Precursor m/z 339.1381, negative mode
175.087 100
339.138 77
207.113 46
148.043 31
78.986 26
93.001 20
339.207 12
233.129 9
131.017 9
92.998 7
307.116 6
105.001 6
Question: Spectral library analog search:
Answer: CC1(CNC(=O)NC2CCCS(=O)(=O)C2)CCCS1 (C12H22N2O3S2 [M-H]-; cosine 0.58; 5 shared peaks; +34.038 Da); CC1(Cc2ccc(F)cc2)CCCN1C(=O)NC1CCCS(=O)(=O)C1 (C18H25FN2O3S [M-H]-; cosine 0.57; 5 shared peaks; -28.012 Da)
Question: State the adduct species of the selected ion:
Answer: [M-H]-
Question: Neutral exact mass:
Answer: 340.1457
Question: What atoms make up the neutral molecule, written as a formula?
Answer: C16H24N2O4S
Question: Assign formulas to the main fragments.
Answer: 207.113 C11H15N2O2-, 175.087 C10H11N2O-, 148.043 C5H10NO2S-, 93.001 C2H5O2S-, 78.986 CH3O2S-
Question: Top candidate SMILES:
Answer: COc1ccccc1C(C)(C)NC(=O)NC1CCCS(=O)(=O)C1
Question: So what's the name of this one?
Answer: 1-(1,1-dioxo-1lambda6-thian-3-yl)-3-[2-(2-methoxyphenyl)propan-2-yl]urea
Question: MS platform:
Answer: Bruker timsTOF Pro 2
Question: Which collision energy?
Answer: 20 eV
Question: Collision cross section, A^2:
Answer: 181.1
